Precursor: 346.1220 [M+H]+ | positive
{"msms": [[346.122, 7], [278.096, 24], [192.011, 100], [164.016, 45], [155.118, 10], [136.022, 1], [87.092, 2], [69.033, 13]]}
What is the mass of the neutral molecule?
345.1147
Formulas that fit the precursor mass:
C17H19N3O3S (0.0 ppm), C9H23N5O5S2 (+1.9 ppm), C13H22ClF2NO5 (-2.1 ppm); 36 CHNOPSFCl formulas within 5 ppm
What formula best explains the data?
C17H19N3O3S
Give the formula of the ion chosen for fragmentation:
C17H20N3O3S+
MS2 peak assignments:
278.096 C13H16N3O2S+, 192.011 C9H6NO2S+, 164.016 C8H6NOS+, 155.118 C8H15N2O+, 69.033 C4H5O+
Rings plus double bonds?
10
Structure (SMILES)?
O=C(Cn1c(=O)sc2ccccc21)N1CCN(C(=O)C2CC2)CC1
Which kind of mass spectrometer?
Orbitrap ID-X
Collision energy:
20% (normalized)
